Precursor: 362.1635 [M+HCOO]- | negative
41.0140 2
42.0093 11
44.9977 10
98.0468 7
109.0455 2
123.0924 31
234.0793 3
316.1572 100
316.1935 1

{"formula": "C16H20FN5O", "fragments": "316.1572 C16H19FN5O-; 98.0468 C2H4N5-", "neutral_losses": "CH2O2 (formic acid from the adduct) to 316.1572", "rdbe": "9", "smiles": "O=C(Cc1ccc(F)cc1)NCc1nnnn1C1CCCCC1", "instrument": "Orbitrap ID-X", "collision_energy": "merged NCE 15/20/60"}
